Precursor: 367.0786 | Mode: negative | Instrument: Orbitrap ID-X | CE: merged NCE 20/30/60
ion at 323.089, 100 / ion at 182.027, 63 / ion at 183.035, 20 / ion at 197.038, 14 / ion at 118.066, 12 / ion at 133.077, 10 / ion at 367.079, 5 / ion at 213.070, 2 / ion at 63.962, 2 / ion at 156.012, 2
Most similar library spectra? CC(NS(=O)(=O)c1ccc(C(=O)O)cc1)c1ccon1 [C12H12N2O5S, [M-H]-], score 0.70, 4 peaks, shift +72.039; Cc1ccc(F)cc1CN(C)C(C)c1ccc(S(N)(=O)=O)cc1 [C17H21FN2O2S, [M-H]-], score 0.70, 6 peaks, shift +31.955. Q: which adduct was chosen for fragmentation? [M-H]-. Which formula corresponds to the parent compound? C16H20N2O4S2. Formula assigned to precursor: C16H19N2O4S2-. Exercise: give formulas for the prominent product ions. 323.089 C15H19N2O2S2-, 197.038 C8H9N2O2S-, 183.035 C8H9NO2S-, 182.027 C8H8NO2S-. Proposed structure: Cc1sc(C(=O)O)cc1CN(C)C(C)c1ccc(S(N)(=O)=O)cc1.
